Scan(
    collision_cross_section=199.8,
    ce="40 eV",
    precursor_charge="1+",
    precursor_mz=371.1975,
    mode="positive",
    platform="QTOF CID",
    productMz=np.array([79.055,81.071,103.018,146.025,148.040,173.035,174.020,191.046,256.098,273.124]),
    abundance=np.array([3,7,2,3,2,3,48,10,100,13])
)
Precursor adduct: [M+H]+. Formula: C21H26N2O4. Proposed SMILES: C1CCCC(N2C(=O)c3ccc(C(=O)NCCC4CCCO4)cc3C2=O)C1.
